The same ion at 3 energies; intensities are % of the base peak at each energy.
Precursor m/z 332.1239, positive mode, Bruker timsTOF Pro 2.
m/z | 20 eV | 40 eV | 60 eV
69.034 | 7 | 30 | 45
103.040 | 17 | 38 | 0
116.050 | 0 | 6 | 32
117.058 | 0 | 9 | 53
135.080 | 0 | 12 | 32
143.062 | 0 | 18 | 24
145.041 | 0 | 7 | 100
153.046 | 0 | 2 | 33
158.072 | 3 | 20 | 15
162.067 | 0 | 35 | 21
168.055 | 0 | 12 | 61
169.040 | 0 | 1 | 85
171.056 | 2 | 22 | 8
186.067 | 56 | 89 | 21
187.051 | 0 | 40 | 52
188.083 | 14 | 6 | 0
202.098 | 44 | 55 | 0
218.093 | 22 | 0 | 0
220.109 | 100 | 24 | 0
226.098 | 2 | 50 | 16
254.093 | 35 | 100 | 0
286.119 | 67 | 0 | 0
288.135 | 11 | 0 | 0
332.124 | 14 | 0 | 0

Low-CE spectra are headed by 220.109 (C11H14N3O2+); high-CE spectra are headed by 145.041 (C8H5N2O+).
Anyone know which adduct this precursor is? [M+H]+. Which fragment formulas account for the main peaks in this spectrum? 288.135 C15H18N3O3+, 286.119 C15H16N3O3+, 254.093 C14H12N3O2+, 226.098 C13H12N3O+, 220.109 C11H14N3O2+, 218.093 C11H12N3O2+, 202.098 C11H12N3O+, 188.083 C10H10N3O+. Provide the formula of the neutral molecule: C16H17N3O5. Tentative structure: COC(C)(C(=O)O)C(=O)Nc1cccc(-c2noc(C3CC3)n2)c1.
